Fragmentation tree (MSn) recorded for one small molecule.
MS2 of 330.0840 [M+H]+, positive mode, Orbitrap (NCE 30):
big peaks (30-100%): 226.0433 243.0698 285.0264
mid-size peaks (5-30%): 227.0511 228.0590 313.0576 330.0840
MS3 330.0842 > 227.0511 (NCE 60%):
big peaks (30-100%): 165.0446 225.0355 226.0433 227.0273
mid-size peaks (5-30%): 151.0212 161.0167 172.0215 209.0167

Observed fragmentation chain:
C15H16N5S2+ -(C3H7N2S)-> C12H9N3S+
formula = C15H15N5S2
smiles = CCNC(=S)NNc1ncnc2scc(-c3ccccc3)c12
